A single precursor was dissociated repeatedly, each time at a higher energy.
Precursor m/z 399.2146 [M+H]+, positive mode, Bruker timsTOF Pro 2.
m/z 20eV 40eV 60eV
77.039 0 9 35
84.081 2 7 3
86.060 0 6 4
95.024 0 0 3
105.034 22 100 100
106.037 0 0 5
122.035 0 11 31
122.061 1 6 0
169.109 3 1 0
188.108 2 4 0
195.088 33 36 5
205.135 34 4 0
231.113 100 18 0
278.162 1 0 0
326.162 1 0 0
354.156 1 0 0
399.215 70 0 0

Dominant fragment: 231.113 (C13H15N2O2+) at low energy, 105.034 (C7H5O+) at high energy.
fragments	231.113 C13H15N2O2+, 205.135 C12H17N2O+, 195.088 C8H11N4O2+, 122.035 C5H4N3O+, 105.034 C7H5O+, 77.039 C6H5+
formula	C20H26N6O3
smiles	N(C(=O)N1CCC(NC(=O)c2ccccc2)CC1)c1cnn(CC(=O)N(C)C)c1
